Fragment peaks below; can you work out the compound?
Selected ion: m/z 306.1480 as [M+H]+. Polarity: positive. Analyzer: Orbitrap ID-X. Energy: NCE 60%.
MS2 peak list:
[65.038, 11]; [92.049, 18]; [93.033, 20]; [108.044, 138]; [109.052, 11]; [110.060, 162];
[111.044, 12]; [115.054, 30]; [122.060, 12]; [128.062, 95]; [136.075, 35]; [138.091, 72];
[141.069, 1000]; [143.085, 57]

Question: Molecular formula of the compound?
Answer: C20H19NO2
Question: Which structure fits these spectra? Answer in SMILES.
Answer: CCOc1ccc(NC(=O)Cc2cccc3ccccc23)cc1
